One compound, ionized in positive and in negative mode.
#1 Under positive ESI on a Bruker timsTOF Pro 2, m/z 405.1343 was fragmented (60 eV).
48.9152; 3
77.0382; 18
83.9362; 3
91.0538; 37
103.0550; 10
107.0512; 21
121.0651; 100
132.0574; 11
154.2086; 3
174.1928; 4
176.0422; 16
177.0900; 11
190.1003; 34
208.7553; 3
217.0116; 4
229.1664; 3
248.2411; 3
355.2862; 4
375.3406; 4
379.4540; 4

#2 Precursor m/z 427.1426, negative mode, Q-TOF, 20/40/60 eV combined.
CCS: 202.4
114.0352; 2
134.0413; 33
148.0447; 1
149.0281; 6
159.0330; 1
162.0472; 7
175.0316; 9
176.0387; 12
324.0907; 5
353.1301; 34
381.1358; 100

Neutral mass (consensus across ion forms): 382.1451 from 405.1343 as [M+Na]+, 382.1444 from 427.1426 as [M+HCOO]-
What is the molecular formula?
C20H19FN4O3
Annotate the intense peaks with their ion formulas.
from the [M+Na]+ precursor, 177.0900 C11H13O2+; 176.0422 C6H7N3NaO2+; 121.0651 C8H9O+; 91.0538 C7H7+; 77.0382 C6H5+
Structure, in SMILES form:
CCOc1ccc2c(c1)C(NC(=O)c1cn(-c3ccc(F)cc3)nn1)CCO2
Title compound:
N-(6-ethoxy-3,4-dihydro-2H-1-benzopyran-4-yl)-1-(4-fluorophenyl)-1H-1,2,3-triazole-4-carboxamide
